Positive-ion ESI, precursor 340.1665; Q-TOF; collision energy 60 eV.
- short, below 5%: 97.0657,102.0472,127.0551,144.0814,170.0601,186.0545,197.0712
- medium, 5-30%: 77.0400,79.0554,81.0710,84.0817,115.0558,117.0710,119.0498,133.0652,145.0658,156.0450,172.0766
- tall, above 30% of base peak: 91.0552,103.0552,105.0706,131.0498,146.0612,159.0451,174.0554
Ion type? [M+H]+
Neutral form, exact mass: 339.1583
What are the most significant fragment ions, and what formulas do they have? 159.0451 C10H7O2+, 131.0498 C9H7O+, 103.0552 C8H7+
Single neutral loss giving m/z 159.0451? C9H15N3O
From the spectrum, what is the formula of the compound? C19H21N3O3
What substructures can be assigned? amide; benzene ring; furan; pyrazole
What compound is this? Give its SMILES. CC1(C)COCC1NC(=O)c1oc2ccccc2c1Cn1cccn1
